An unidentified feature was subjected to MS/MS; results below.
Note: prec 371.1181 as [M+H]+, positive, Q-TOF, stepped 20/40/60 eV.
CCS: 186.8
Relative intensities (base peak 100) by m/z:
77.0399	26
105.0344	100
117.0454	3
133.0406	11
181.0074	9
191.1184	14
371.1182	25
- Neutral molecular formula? C18H18N4O3S
- Elucidated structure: O=C(c1ccccc1)N1CCN(S(=O)(=O)c2c[nH]c3ncccc23)CC1
